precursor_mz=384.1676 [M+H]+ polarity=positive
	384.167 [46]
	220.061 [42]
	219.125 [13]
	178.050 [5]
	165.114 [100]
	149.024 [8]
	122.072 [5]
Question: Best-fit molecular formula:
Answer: C19H21N5O4
Question: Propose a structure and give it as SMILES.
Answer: O=C(O)c1cccc(C(=O)NCCC(=O)N2CCN(c3ncccn3)CC2)c1
Question: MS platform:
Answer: Bruker timsTOF Pro 2
Question: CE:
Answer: 20 eV
